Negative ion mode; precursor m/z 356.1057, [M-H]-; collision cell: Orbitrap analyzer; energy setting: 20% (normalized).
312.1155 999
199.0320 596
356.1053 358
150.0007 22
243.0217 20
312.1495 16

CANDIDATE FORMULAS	C19H20NO4P (-0.1 ppm), C16H21FNO5P (-3.3 ppm), C18H19N3O3S (-4.9 ppm); 42 CHNOPSFCl formulas within 5 ppm
FORMULA	C18H19N3O3S
FRAGMENTS	312.1155 C17H18N3OS-, 199.0320 C11H7N2S-
SMILES	C(=O)(O)C(NC(=O)c1ccc2nc(-n3cccc3)sc2c1)C(C)CC
